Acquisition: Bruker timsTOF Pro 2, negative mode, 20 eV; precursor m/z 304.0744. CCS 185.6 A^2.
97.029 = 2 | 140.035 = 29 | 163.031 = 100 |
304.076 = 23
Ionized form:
[M-H]-
Formula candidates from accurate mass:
C8H18Cl2FN5O2 (-1.6 ppm), C14H12FN3O4 (+1.6 ppm), C11H13F2N3O5 (-2.1 ppm), C8H14F3N3O6 (-5.9 ppm), C14H12F5NO (-7.3 ppm); 55 CHNOPSFCl formulas within 10 ppm
Which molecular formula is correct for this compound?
C14H12FN3O4
Major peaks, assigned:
163.031 C8H4FN2O-, 140.035 C6H6NO3-
Structure, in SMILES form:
O=C(NC1CC(C(=O)O)C1)c1noc(-c2cccc(F)c2)n1
